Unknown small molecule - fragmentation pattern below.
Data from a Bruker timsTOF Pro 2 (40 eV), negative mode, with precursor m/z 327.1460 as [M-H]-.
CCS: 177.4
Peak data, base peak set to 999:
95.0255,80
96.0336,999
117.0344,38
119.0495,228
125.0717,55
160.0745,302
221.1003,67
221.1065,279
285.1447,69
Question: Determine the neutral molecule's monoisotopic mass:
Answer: 328.1535
Question: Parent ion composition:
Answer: C17H19N4O3-
Question: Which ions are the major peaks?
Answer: 125.0717 C6H9N2O-, 119.0495 C8H7O-, 117.0344 C8H5O-, 96.0336 C4H4N2O-, 95.0255 C4H3N2O-
Question: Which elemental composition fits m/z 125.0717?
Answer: C6H9N2O-
Question: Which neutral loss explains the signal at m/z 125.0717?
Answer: C11H10N2O2
Question: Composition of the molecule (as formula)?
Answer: C17H20N4O3
Question: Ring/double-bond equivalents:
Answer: 10
Question: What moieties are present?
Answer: methoxy, urea, benzene ring, furan, pyrazole
Question: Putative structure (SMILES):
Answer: O=C(NCc1cn(C)nc1OC)NC(C)c1cc2ccccc2o1
